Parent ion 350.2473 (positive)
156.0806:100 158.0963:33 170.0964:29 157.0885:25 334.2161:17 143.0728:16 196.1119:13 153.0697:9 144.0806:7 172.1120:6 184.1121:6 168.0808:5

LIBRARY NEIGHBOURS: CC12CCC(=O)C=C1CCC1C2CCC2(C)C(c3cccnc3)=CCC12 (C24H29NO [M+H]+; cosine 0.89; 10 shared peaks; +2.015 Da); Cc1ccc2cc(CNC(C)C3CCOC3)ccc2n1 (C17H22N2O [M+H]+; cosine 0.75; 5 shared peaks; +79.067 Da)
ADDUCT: [M+H]+
FORMULA: C24H31NO
GROUPS: alcohol, pyridine, steroid-type tetracycle
SMILES: CC12CCC(O)CC1=CCC1C2CCC2(C)C(c3cccnc3)=CCC12
NAME: Abiraterone
INSTRUMENT: Orbitrap ID-X
COLLISION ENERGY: 75% (normalized)
